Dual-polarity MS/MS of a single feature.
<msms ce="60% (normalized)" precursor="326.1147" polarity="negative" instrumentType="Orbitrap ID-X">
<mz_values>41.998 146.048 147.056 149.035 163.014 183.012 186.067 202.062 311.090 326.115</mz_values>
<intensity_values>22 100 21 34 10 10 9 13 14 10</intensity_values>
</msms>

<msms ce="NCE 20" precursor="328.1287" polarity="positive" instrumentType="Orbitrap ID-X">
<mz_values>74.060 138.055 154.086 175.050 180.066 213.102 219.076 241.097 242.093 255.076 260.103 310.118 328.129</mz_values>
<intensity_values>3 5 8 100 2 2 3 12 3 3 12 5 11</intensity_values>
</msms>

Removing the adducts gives 327.1220 from 326.1147 as [M-H]-; 327.1214 from 328.1287 as [M+H]+.
Question: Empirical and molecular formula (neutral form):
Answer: C17H17N3O4
Question: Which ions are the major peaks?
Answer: from the [M+H]+ precursor, 310.118 C17H16N3O3+; 260.103 C13H14N3O3+; 175.050 C9H7N2O2+; 154.086 C8H12NO2+; 138.055 C7H8NO2+
Question: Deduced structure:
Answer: Cn1c(=O)[nH]c2ccc(C(=O)N3CCOC(c4ccco4)C3)cc21
